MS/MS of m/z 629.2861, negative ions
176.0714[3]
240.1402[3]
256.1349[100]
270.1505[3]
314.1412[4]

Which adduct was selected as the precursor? [2M-H]-. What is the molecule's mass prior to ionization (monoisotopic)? 315.1471. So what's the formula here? C18H21NO4. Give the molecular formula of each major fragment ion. 314.1412 C18H20NO4-, 256.1349 C16H18NO2-. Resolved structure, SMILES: C12C=CC(CC1)CC2C(=O)Nc1ccc(OCC(=O)O)cc1C. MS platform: Bruker timsTOF Pro 2. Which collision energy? 60 eV. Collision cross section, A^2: 248.5.
